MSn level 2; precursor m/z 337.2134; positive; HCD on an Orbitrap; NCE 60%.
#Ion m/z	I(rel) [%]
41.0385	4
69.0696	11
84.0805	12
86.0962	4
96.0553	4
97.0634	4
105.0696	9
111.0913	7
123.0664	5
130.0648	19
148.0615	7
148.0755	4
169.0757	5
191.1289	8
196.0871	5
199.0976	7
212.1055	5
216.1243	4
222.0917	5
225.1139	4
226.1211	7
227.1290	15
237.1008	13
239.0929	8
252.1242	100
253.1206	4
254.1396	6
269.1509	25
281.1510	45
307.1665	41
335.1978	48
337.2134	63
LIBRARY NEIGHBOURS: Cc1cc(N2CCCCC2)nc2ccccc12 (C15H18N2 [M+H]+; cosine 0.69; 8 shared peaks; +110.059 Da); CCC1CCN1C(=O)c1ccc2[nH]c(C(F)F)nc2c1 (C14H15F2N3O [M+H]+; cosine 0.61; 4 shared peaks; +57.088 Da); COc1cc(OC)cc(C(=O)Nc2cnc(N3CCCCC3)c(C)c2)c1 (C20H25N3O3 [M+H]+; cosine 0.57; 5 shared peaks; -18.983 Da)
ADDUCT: [M+H]+
FORMULA: C19H24N6
FRAGMENTS: 307.1665 C17H19N6+, 281.1510 C15H17N6+, 269.1509 C14H17N6+, 252.1242 C14H14N5+, 237.1008 C13H11N5+, 105.0696 C8H9+, 84.0805 C5H10N+, 69.0696 C5H9+
NEUTRAL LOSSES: C5H11N (piperidine) to 252.1242
SMILES: Cc1ccc(Nc2nc(N3CCCCC3)nc3c2cnn3C)c(C)c1
